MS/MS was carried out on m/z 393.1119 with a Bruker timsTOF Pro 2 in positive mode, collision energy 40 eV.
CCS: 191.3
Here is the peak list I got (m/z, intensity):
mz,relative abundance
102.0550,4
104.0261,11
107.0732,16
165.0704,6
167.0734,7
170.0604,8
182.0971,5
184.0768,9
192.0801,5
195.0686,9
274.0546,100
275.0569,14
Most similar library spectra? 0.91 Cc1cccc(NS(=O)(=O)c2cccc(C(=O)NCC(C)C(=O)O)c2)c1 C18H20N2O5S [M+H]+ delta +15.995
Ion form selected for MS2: [M+H]+
Which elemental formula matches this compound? C18H20N2O6S
Any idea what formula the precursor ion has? C18H21N2O6S+
Compound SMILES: O(C)C(=O)C(CO)NC(=O)c1cccc(S(=O)(=O)Nc2cccc(C)c2)c1
